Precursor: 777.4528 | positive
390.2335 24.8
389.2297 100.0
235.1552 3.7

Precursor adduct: [2M+H]+. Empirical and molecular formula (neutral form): C19H28N6O3. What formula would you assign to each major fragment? 389.2297 C19H29N6O3+, 235.1552 C12H19N4O+. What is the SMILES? NC(=O)C1CCC(NC(=O)N2CCc3nnc(N4CCCOCC4)cc3C2)C1. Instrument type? Bruker timsTOF Pro 2. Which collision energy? stepped 20/40/60 eV. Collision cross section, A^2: 271.5.
